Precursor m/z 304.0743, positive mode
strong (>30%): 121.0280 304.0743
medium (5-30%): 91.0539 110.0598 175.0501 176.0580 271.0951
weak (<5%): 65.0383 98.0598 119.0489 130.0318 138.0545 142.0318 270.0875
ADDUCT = [M+H]+
CANDIDATE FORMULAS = C9H20Cl2N3O2P (0.0 ppm), C14H13N3O3S (-2.4 ppm), C8H18ClN3O5S (+4.8 ppm), C14H10FN3O4 (+4.9 ppm); 26 CHNOPSFCl formulas within 5 ppm
FORMULA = C14H13N3O3S
FRAGMENTS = 175.0501 C9H7N2O2+; 121.0280 C7H5O2+; 110.0598 C6H8NO+
SMILES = Cc1nc(SCC2=NNC(=O)c3ccccc3O2)oc1C
NAME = 2-{[(4,5-dimethyl-1,3-oxazol-2-yl)sulfanyl]methyl}-1,3,4-benzoxadiazepin-5-ol
INSTRUMENT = Orbitrap ID-X
COLLISION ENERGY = stepped or merged NCE 20/30/60
